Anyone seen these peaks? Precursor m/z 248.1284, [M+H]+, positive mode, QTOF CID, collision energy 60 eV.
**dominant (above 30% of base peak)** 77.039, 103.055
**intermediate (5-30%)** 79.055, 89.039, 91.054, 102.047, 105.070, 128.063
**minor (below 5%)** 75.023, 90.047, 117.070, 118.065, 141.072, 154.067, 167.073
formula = C14H17NO3
smiles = CC1CC1C(=O)NCCc1cccc(C(=O)O)c1
name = 3-{2-[(2-methylcyclopropyl)formamido]ethyl}benzoic acid
